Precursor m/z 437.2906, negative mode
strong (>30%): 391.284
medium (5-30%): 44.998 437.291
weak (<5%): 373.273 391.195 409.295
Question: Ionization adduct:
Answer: [M+HCOO]-
Question: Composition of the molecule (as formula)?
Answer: C24H40O4
Question: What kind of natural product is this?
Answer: Terpenoids > Steroids > Cholane steroids
Question: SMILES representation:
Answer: CC(CCC(=O)O)C1CCC2C3C(O)CC4CC(O)CCC4(C)C3CCC12C
Question: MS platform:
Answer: Orbitrap ID-X, MSn scans merged into one pseudo-MS2
Question: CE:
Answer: stepped or merged NCE 15/20/40/60
